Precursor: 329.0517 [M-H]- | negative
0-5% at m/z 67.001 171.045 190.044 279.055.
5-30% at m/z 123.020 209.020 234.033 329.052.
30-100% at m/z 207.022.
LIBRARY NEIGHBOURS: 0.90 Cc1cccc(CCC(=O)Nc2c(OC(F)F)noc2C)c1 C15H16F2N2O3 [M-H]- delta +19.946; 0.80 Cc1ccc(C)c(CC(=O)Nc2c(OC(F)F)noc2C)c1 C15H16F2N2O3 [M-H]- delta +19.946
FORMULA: C14H13ClF2N2O3
FRAGMENTS: 279.055 C13H12ClN2O3-, 234.033 C12H9ClNO2-, 123.020 C5H3N2O2-
SMILES: Cc1onc(OC(F)F)c1NC(=O)CCc1ccccc1Cl
INSTRUMENT: Bruker timsTOF Pro 2
COLLISION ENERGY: 20 eV
CCS: 168.7
